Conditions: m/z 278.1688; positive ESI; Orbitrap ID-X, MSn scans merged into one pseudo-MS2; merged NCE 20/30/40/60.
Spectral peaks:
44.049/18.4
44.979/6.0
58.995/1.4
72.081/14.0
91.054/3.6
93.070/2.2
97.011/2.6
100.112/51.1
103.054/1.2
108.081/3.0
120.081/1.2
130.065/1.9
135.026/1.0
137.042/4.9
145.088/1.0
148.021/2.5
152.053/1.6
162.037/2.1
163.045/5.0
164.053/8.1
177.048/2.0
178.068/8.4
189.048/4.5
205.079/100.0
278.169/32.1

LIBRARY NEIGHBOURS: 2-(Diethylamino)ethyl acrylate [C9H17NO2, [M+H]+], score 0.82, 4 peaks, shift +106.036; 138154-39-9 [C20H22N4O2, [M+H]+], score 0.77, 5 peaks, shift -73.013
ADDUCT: [M+H]+
NEUTRAL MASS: 277.1613
CANDIDATE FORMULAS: C15H23N3S (+0.9 ppm), C14H25ClFNO (+2.4 ppm), C12H21F2N3O2 (+4.8 ppm); 5 CHNOPSFCl formulas within 5 ppm
FORMULA: C15H23N3S
FRAGMENTS: 205.079 C11H13N2S+; 189.048 C10H9N2S+; 164.053 C9H10NS+; 163.045 C9H9NS+; 100.112 C6H14N+; 72.081 C4H10N+; 44.049 C2H6N+
RDBE: 6
SMILES: Cc1ccc(C)c2nc(NCCN(CC)CC)sc12
